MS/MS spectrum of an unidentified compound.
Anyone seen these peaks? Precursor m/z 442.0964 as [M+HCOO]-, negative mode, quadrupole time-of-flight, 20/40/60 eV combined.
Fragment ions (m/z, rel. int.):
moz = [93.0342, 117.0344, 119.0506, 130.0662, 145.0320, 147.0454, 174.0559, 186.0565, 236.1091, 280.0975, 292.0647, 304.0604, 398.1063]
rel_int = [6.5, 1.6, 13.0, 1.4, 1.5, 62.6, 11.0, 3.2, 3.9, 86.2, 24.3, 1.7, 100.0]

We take [M+HCOO]-, so the intact neutral weighs 442.0964 - 44.9982 = 397.0982 Da.
171 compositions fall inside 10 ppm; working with C21H19NO5S (-0.5 ppm; RDBE 13).
Here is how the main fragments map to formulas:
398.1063 C21H20NO5S-, loss of CO2
292.0647 C14H14NO4S-, loss of C8H6O3
280.0975 C17H14NO3-, loss of C5H6O4S
236.1091 C16H14NO-, loss of C6H6O6S
174.0559 C10H8NO2-, loss of C12H12O5S
147.0454 C9H7O2-, loss of C13H13NO5S
119.0506 C8H7O-, loss of C14H13NO6S
Substructures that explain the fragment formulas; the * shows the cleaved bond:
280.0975 *N(Cc1ccccc1)C(=O)c1cc2ccccc2oc1=O
147.0454 *c1cc2ccccc2oc1=O
Candidate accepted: O=C(c1cc2ccccc2oc1=O)N(Cc1ccccc1)C1CCS(=O)(=O)C1, C21H19NO5S.
